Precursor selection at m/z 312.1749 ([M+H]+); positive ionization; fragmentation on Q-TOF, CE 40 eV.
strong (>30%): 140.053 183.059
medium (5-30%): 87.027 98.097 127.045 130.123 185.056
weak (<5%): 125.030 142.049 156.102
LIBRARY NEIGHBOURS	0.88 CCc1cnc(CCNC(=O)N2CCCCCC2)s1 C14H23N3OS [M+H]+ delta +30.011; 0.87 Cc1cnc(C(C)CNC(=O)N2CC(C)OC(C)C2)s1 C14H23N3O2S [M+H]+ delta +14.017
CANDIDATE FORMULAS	C15H25N3O2S (+2.8 ppm), C12H24ClF2N5 (-3.9 ppm), C17H23F2NO2 (-6.6 ppm), C16H26NO3P (+8.3 ppm); 24 CHNOPSFCl formulas within 10 ppm
FORMULA	C15H25N3O2S
GROUPS	methoxy; urea; piperidine; thiazole
SMILES	CCc1cnc(CCNC(=O)N2CCC(C)C(OC)C2)s1
